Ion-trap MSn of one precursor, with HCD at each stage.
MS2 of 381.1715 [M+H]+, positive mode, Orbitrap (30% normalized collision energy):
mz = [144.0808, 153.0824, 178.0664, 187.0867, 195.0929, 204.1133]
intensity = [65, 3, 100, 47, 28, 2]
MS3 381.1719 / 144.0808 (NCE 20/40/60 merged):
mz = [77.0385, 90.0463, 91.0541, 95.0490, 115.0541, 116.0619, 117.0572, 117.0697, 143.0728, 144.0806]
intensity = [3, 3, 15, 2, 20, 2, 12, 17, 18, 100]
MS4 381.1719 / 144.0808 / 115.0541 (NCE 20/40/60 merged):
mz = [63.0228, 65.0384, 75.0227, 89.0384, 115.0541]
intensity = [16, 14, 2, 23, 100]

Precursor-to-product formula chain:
C21H22FN4O2+, minus C11H12FN3O2 gives C10H10N+, minus CH3N gives C9H7+
FORMULA: C21H21FN4O2
SMILES: O=C1CC(NC(=O)NCCc2c[nH]c3ccccc23)CN1c1ccc(F)cc1
